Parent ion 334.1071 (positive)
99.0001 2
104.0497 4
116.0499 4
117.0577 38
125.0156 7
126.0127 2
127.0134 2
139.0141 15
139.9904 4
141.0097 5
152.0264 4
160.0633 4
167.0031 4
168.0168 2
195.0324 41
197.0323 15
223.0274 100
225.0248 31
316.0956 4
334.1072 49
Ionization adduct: [M+H]+
Formula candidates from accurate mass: C15H16ClN5O2 (+1.7 ppm), C9H18ClF2N5O4 (-5.1 ppm), C7H21Cl2N9S (-5.8 ppm); 74 CHNOPSFCl formulas within 10 ppm
Molecular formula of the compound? C15H16ClN5O2
Identify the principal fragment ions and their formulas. 316.0956 C15H15ClN5O+; 223.0274 C10H8ClN2O2+; 195.0324 C9H8ClN2O+; 152.0264 C8H7ClN+; 125.0156 C7H6Cl+; 117.0577 C8H7N+; 116.0499 C8H6N+; 104.0497 C7H6N+
Class-specific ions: 125.0156 = chlorobenzyl
Which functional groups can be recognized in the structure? amide; urea; benzene ring; pyrazole; aryl chloride
Deduced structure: CCn1cc(NC(=O)c2cc(N3CCNC3=O)ccc2Cl)cn1
Instrument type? Bruker timsTOF Pro 2
Collision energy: stepped 20/40/60 eV
Collision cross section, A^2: 185.2
